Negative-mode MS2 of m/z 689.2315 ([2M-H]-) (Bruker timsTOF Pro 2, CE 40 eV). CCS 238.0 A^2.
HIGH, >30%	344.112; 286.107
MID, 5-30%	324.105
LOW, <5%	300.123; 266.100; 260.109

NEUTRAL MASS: 345.1188
FORMULA: C16H18F3NO4
GROUPS: carboxylic acid; amide; benzene ring; trifluoromethyl
SMILES: O=C(O)COc1cccc(NC(=O)C2CCCCC2C(F)(F)F)c1
NAME: rac-2-{3-[(1R,2S)-2-(trifluoromethyl)cyclohexaneamido]phenoxy}acetic acid
